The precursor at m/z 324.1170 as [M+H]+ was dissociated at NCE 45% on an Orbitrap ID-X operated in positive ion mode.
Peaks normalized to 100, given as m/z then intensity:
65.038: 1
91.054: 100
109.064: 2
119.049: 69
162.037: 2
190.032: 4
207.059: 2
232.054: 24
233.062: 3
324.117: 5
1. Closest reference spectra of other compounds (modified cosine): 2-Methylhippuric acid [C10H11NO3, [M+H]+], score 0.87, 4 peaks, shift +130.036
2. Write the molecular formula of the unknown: C18H17N3OS
3. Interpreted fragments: 233.062 C11H11N3OS+, 232.054 C11H10N3OS+, 119.049 C8H7O+, 91.054 C7H7+
4. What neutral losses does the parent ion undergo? C7H8 (toluene) to 232.054
5. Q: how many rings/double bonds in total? 12
6. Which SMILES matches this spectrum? Cc1ccc(C(=O)c2sc(NCc3ccccc3)nc2N)cc1
7. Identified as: [4-amino-2-(benzylamino)-1,3-thiazol-5-yl](4-methylphenyl)methanone
